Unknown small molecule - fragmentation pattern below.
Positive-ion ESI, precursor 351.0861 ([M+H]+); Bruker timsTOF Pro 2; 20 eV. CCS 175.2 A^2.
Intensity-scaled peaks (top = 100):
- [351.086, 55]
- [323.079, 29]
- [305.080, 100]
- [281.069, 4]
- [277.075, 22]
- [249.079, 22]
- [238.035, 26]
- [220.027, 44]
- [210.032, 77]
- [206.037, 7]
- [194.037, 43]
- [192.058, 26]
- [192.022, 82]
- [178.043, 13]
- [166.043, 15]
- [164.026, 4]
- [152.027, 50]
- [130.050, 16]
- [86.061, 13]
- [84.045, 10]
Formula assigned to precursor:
C15H16ClN4O4+
Dominant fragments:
305.080 C14H14ClN4O2+, 220.027 C10H7ClN3O+, 130.050 C5H8NO3+, 86.061 C4H8NO+, 84.045 C4H6NO+
The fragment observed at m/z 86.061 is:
C4H8NO+
Molecular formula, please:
C15H15ClN4O4
Degrees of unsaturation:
10
Functional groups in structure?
carboxylic acid, amide, benzene ring, morpholine, aryl chloride
Proposed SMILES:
Cc1c(C(=O)N2CCOCC2C(=O)O)nnn1-c1ccccc1Cl
